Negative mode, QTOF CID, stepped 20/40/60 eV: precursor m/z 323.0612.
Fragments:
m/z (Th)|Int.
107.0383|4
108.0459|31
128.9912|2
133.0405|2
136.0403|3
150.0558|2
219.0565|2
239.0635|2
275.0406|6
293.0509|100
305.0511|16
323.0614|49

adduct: [M-H]-
formula: C15H14ClFN2O3
smiles: c1(C(=O)NC(CO)c2ccc(Cl)c(F)c2)c[nH]c(C)cc1=O
name: N-[1-(4-chloro-3-fluorophenyl)-2-hydroxyethyl]-6-methyl-4-oxo-1,4-dihydropyridine-3-carboxamide
